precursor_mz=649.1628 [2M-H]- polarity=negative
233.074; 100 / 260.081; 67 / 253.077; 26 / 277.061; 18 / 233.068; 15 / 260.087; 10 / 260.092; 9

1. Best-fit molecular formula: C17H12FN3O3
2. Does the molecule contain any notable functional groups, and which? carboxylic acid, amide, benzene ring, pyrazole, aryl fluoride
3. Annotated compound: 4-fluoro-3-[3-(1H-pyrazol-1-yl)benzamido]benzoic acid
4. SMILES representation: O=C(O)c1ccc(F)c(NC(=O)c2cccc(-n3cccn3)c2)c1
5. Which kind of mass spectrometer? Bruker timsTOF Pro 2
6. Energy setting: 60 eV
7. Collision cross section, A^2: 235.4
